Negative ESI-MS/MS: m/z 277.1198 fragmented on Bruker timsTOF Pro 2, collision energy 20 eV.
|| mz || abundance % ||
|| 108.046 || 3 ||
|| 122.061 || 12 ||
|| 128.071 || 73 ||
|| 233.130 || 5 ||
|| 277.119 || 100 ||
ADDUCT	[M-H]-
FORMULA	C14H18N2O4
SMILES	Cc1cccn(CC(=O)N2CCC(C(=O)O)CC2)c1=O
